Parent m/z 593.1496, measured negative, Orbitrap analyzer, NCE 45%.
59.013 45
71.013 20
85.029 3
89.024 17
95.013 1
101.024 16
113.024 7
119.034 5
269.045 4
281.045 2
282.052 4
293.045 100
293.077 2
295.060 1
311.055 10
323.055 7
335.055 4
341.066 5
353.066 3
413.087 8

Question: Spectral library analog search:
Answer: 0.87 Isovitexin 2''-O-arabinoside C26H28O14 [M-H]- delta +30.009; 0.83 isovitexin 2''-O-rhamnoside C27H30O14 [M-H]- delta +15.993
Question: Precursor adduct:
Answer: [M-H]-
Question: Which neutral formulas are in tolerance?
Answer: C22H39ClO12S2 (-0.5 ppm), C27H30O15 (-2.7 ppm), C37H23FN2O5 (-3.7 ppm), C23H38Cl2F6O2S2 (-4.3 ppm); 449 CHNOPSFCl formulas within 5 ppm
Question: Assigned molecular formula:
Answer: C27H30O15
Question: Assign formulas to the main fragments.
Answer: 293.045 C17H9O5-; 101.024 C4H5O3-; 89.024 C3H5O3-; 71.013 C3H3O2-; 59.013 C2H3O2-
Question: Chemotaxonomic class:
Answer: Flavonoids
Question: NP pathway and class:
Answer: Shikimates and Phenylpropanoids > Flavonoids > Flavones
Question: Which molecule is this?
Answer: Meloside A
Question: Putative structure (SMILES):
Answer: O=c1cc(-c2ccc(O)cc2)oc2cc(O)c(C3OC(CO)C(O)C(O)C3OC3OC(CO)C(O)C(O)C3O)c(O)c12
